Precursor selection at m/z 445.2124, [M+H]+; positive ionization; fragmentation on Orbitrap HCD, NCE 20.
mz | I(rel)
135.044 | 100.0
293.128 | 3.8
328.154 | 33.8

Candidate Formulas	C20H42ClO2PS2 (-0.3 ppm), C27H28N2O4 (+0.5 ppm), C17H35ClFN4O4P (-3.9 ppm); 80 CHNOPSFCl formulas within 5 ppm
Formula	C27H28N2O4
Diagnostic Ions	135.044 = methylenedioxybenzyl or methoxybenzoyl
Smiles	CCOc1ccc(C(CNC(=O)c2ccc(OC)cc2)c2c[nH]c3ccccc23)cc1OC
